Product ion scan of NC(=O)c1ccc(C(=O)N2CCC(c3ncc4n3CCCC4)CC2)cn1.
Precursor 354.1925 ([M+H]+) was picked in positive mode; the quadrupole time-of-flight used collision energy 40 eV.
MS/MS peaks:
strong (>30%): 149.035 [C7H5N2O2+] 149.108 [C9H13N2+] 309.171 [C18H21N4O+] 354.193 [C19H24N5O2+]
medium (5-30%): 123.092 [C7H11N2+] 161.108 [C10H13N2+] 187.087 [C11H11N2O+] 204.150 [C12H18N3+]
Collision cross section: 191.3
